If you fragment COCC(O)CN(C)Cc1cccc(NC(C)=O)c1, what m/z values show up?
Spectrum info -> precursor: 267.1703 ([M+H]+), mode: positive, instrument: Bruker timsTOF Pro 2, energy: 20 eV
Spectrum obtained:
**HIGH** 148.076 [C9H10NO+]; 267.171 [C14H23N2O3+]
**MID** 191.119 [C11H15N2O+]; 249.160 [C14H21N2O2+]; 235.145 [C13H19N2O2+]; 217.134 [C13H17N2O+]
**LOW** 118.087 [C5H12NO2+]; 106.066 [C7H8N+]; 120.102 [C5H14NO2+]
CCS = 159.5
